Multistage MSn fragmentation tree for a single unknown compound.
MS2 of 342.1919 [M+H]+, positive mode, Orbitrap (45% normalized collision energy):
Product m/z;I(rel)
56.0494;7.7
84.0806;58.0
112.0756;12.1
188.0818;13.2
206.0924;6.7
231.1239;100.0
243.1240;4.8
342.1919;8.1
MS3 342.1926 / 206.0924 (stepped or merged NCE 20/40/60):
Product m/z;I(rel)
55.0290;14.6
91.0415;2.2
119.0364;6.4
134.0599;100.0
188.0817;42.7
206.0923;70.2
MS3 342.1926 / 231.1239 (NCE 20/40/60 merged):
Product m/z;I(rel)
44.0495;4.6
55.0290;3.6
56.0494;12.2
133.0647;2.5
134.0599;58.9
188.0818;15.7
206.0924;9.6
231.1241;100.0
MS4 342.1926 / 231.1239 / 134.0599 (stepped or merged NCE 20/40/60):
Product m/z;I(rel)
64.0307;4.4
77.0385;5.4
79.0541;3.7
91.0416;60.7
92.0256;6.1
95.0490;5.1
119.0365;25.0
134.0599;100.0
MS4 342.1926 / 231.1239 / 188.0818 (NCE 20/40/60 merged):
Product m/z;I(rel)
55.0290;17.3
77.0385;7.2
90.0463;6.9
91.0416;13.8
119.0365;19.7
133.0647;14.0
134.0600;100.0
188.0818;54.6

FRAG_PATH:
C18H24N5O2+, minus C6H9NO gives C12H15N4O+, minus C4H7N3 gives C8H8NO+
C18H24N5O2+, minus C6H9NO gives C12H15N4O+, minus C2H5N gives C10H10N3O+
{"formula": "C18H23N5O2", "smiles": "COc1ccc(-c2nnc3n2CCN(C(=O)C2CCCNC2)C3)cc1", "name": "3-[3-(4-METHOXYPHENYL)-5H,6H,7H,8H-[1,2,4]TRIAZOLO[4,3-A]PYRAZINE-7-CARBONYL]PIPERIDINE"}
